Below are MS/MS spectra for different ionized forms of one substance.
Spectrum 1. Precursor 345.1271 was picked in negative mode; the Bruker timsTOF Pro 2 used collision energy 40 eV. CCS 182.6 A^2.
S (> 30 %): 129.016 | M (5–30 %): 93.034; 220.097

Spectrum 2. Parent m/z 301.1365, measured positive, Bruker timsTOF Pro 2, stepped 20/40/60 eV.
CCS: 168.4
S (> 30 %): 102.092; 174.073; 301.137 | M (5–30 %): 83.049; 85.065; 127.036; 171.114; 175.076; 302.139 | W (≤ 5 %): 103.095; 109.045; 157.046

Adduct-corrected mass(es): 300.1289 from 345.1271 as [M+HCOO]-; 300.1292 from 301.1365 as [M+H]+.
Provide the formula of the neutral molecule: C14H18F2N2O3. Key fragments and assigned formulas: from the [M+H]+ precursor, 174.073 C8H10F2NO+; 127.036 C7H5F2+; 102.092 C5H12NO+; 85.065 C5H9O+; 83.049 C5H7O+. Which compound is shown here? 1-[2-(3,4-difluorophenoxy)ethyl]-3-[(oxolan-3-yl)methyl]urea. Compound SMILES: O=C(NCCOc1ccc(F)c(F)c1)NCC1CCOC1.
